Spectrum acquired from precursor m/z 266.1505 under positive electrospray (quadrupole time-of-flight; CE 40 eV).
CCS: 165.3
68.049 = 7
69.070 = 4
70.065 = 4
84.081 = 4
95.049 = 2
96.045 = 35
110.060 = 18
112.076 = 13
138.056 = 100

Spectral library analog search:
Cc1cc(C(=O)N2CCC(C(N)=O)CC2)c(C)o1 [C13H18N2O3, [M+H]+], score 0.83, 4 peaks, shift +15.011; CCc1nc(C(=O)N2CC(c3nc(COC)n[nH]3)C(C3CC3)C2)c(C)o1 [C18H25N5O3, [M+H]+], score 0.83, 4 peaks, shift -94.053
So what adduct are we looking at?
[M+H]+
Exact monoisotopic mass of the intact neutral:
265.1426
Which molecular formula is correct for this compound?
C13H19N3O3
Suggested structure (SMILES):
CCc1nc(C(=O)NC2CCC(=O)NC2C)c(C)o1
